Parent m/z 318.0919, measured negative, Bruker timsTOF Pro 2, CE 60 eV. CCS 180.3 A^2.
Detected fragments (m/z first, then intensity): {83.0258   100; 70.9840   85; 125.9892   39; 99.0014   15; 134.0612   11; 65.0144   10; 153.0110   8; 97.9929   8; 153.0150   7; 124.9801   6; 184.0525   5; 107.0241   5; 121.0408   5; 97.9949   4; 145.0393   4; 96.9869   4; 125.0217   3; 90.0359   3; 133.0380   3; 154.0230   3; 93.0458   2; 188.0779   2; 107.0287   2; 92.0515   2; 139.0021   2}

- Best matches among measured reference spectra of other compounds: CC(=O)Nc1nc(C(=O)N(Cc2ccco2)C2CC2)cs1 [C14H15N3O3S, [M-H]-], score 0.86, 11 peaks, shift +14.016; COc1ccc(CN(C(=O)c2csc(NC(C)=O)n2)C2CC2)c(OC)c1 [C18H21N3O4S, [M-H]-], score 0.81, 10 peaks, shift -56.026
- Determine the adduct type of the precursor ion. [M-H]-
- Formula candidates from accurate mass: C15H17N3O3S (+0.4 ppm), C7H16ClF2N7O3 (+6.4 ppm), C9H19F2N3O5S (-6.8 ppm), C9H22ClN3O5S (+7.2 ppm), C8H22N3O6PS (+7.8 ppm); 60 CHNOPSFCl formulas within 10 ppm
- Molecular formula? C15H17N3O3S
- MS2 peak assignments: 134.0612 C8H8NO-; 125.9892 C4H2N2OS-; 124.9801 C4HN2OS-; 99.0014 C3H3N2S-; 97.9949 C3H2N2S-; 96.9869 C3HN2S-
- Lost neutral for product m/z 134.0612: C7H8N2O2S
- Structural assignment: C(=O)(c1csc(NC(C)=O)n1)N(Cc1ccc(C)o1)C1CC1
